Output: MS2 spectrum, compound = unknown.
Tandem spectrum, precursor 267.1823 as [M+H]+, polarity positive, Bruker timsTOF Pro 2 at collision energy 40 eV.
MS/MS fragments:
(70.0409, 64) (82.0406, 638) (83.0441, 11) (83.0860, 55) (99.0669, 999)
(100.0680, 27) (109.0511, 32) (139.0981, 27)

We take [M+H]+, so the intact neutral weighs 267.1823 - 1.0073 = 266.1750 Da.
Accurate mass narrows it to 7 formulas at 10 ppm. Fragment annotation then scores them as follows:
C10H23FN4O3 -1.5 ppm, 39%
C13H22N4O2 +2.8 ppm, 98%
C11H27N2O3P -3.4 ppm, 98%
Equal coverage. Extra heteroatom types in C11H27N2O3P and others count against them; C13H22N4O2 stands (+2.8 ppm, RDBE 5).
Peak-by-peak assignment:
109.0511 C4H5N4+, loss of C9H18O2
99.0669 C3H7N4+, loss of C10H16O2
83.0860 C6H11+, loss of C7H12N4O2
82.0406 C3H4N3+, loss of C10H19NO2
70.0409 C2H4N3+, loss of C11H19NO2
Structure: CCC(OC1CCCCC1)C(=O)NCc1nnc[nH]1 (C13H22N4O2).
